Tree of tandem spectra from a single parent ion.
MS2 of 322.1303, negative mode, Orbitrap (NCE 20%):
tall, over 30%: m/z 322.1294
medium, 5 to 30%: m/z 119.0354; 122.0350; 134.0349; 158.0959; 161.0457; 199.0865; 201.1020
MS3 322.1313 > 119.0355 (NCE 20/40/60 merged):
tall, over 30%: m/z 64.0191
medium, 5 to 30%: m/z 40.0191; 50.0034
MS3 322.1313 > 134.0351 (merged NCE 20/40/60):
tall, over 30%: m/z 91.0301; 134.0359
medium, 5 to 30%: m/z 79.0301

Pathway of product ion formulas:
C17H16N5O2- -(C12H13NO2)-> C5H3N4-
{"adduct": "[M-H]-", "formula": "C17H17N5O2", "name": "N-[(3,4-DIMETHYLPHENYL)METHYL]-2-[5-(PYRAZIN-2-YL)-1,3,4-OXADIAZOL-2-YL]ACETAMIDE", "smiles": "Cc1ccc(CNC(=O)Cc2nnc(-c3cnccn3)o2)cc1C"}
